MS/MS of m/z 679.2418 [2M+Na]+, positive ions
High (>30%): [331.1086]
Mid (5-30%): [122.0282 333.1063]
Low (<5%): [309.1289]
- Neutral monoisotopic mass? 328.1257
- Molecular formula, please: C15H21FN2O3S
- Notes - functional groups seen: amide, sulfonamide, benzene ring, pyrrolidine
- What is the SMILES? S(C)(=O)(=O)N(C)CC(=O)N1CCC(F)(c2ccccc2C)C1
- What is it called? N-{2-[3-fluoro-3-(2-methylphenyl)pyrrolidin-1-yl]-2-oxoethyl}-N-methylmethanesulfonamide
- Which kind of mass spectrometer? Bruker timsTOF Pro 2
- Collision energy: 60 eV
- CCS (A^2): 245.7
